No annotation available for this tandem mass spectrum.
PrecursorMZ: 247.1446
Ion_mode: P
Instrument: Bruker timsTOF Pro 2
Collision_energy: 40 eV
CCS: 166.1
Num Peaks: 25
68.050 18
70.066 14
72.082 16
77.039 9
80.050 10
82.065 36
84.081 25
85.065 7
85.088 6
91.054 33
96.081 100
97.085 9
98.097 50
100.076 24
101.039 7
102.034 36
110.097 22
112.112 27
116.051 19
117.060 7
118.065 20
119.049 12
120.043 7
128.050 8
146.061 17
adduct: [M+H]+
formula: C14H18N2O2
smiles: CC1OCCC1NCCOc1ccc(C#N)cc1
